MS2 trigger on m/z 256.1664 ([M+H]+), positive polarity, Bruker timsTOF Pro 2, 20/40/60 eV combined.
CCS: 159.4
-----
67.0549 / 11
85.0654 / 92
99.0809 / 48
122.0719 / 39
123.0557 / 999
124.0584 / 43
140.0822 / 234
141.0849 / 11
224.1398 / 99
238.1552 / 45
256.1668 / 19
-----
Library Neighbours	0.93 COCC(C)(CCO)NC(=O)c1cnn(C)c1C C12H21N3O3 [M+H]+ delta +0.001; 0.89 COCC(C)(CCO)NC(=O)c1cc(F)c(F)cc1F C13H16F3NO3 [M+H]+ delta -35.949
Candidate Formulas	C9H22FN3O4 (-1.2 ppm), C12H21N3O3 (+3.3 ppm), C10H23F2N3S (+4.1 ppm), C10H18FN7 (-6.5 ppm), C7H22ClN7O (+6.6 ppm); 6 CHNOPSFCl formulas within 10 ppm
Formula	C12H21N3O3
Precursor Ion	C12H22N3O3+
Fragments	238.1552 C12H20N3O2+; 224.1398 C11H18N3O2+; 140.0822 C6H10N3O+; 123.0557 C6H7N2O+; 122.0719 C6H8N3+; 99.0809 C6H11O+; 85.0654 C5H9O+
Neutral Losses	H2O (water) to 238.1552, CH4O (methanol) to 224.1398
Smiles	COCC(C)(CCO)NC(=O)c1n[nH]c(C)c1C
